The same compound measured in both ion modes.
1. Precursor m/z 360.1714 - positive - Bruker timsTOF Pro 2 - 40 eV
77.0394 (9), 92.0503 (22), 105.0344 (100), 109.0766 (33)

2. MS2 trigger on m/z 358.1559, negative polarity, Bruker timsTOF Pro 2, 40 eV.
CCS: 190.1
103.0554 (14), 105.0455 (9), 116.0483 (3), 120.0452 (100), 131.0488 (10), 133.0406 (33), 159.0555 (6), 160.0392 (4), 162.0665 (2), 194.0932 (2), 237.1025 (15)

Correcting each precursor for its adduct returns 359.1641 from 360.1714 as [M+H]+; 359.1632 from 358.1559 as [M-H]-.
Elemental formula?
C22H21N3O2
Major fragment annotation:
from the [M-H]- precursor, 237.1025 C15H13N2O-; 133.0406 C7H5N2O-; 131.0488 C9H7O-; 120.0452 C7H6NO-; 103.0554 C8H7-
Structure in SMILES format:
O=C(NC(Cc1ccccc1)C(=O)NCc1ccccn1)c1ccccc1
